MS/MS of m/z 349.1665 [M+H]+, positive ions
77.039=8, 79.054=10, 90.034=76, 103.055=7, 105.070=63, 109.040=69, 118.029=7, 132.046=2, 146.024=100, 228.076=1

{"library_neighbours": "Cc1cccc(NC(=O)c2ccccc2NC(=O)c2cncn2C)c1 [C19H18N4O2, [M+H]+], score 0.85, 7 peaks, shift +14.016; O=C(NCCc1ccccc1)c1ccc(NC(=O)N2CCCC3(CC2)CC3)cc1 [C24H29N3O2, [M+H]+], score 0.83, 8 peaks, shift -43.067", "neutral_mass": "348.1586", "formula": "C20H20N4O2", "fragments": "146.024 C8H4NO2+; 109.040 C5H5N2O+; 105.070 C8H9+; 90.034 C6H4N+; 79.054 C6H7+", "diagnostic_ions": "77.039 = phenyl", "groups": "amide, benzene ring, pyrazole", "smiles": "Cc1ccc(CNC(=O)c2ccccc2NC(=O)c2ccnn2C)cc1", "instrument": "Bruker timsTOF Pro 2", "collision_energy": "60 eV", "ccs": "195.8"}
